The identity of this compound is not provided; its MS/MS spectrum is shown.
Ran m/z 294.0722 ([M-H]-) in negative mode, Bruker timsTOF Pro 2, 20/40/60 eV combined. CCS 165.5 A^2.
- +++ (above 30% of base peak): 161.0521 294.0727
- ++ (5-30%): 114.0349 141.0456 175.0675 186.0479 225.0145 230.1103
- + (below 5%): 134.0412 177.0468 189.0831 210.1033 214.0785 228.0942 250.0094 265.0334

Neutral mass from [M-H]-: 294.0722 + 1.0073 = 295.0795 Da.
Candidates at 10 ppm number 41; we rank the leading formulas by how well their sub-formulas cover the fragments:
C13H14FN3O2S +1.4 ppm, 99%
C8H9F4N7O -3.4 ppm, 90%
C13H11F2N3O3 +8.9 ppm, 90%
C14H18NO2PS -0.4 ppm, 86%
Top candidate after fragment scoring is C13H14FN3O2S at +1.4 ppm with RDBE 8.
How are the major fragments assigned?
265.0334 C11H8FN3O2S-, loss of C2H5
250.0094 C10H5FN3O2S-, loss of C3H8
225.0145 C9H6FN2O2S-, loss of C4H7N
161.0521 C9H6FN2-, loss of C4H7NO2S
141.0456 C9H5N2-, loss of C4H8FNO2S
Likely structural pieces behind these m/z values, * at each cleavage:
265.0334 *C(*)(C)NS(=O)(=O)c1ccc(-n2cccn2)c(F)c1
225.0145 *S(=O)(=O)c1ccc(-n2cccn2)c(F)c1
161.0521 *c1ccc(-n2cccn2)c(F)c1
141.0456 *c1ccc(-n2cccn2)c(*)c1
Result: 3-fluoro-N-(1-methylcyclopropyl)-4-(1H-pyrazol-1-yl)benzene-1-sulfonamide | C13H14FN3O2S | C1(C)(NS(=O)(=O)c2ccc(-n3cccn3)c(F)c2)CC1
